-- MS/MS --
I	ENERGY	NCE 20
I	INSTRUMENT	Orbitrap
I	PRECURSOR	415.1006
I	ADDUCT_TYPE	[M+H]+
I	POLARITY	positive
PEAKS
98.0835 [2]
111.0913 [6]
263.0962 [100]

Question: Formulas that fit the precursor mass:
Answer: C18H18N6O2S2 (+0.1 ppm), C15H19N4O8P (-1.8 ppm), C10H24Cl2N4O9 (+3.1 ppm), C11H21F3N2O9S (+3.2 ppm); 132 CHNOPSFCl formulas within 5 ppm
Question: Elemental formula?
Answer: C18H18N6O2S2
Question: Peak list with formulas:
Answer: 263.0962 C12H15N4OS+; 111.0913 C6H11N2+
Question: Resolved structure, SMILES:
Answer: c1cc(-c2noc(CN3CCN(Cc4nc(-c5ccsc5)no4)CC3)n2)cs1
